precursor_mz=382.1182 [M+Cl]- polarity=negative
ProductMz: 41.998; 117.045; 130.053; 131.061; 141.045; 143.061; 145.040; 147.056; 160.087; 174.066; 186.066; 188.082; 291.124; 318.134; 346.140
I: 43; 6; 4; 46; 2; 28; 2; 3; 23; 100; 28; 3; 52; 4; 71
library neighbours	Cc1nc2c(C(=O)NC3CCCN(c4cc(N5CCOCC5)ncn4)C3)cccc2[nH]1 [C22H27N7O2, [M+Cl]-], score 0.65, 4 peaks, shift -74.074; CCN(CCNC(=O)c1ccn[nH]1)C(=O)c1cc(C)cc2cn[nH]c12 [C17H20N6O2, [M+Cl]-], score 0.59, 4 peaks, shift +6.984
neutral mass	347.1495
formula	C18H17N7O
fragments	346.140 C18H16N7O-, 131.061 C8H7N2-, 41.998 CNO-
groups	amide, benzene ring, imidazole
smiles	O=C(NCCc1nc2ccccc2[nH]1)C(c1ccccc1)n1cnnn1
instrument	Orbitrap ID-X, MSn scans merged into one pseudo-MS2
collision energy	NCE 15/20/40/60 merged
